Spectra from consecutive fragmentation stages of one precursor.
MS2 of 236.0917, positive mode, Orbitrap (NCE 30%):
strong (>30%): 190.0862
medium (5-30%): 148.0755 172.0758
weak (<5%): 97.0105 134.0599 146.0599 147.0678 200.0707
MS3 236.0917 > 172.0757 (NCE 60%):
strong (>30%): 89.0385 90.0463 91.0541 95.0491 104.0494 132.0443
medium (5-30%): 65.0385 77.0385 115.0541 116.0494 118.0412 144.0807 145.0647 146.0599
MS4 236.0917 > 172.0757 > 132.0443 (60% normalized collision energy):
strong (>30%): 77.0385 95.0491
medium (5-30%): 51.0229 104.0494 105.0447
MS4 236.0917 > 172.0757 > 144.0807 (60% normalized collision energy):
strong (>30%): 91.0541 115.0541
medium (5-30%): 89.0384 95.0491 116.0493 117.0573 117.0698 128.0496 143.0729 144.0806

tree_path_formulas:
C12H14NO4+ -(CH4O3)-> C11H10NO+ -(C3H4)-> C8H6NO+
C12H14NO4+ -(CH4O3)-> C11H10NO+ -(CO)-> C10H10N+
1. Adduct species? [M+H]+
2. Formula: C12H13NO4
3. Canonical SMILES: CC(O)(CN1Cc2ccccc2C1=O)C(=O)O
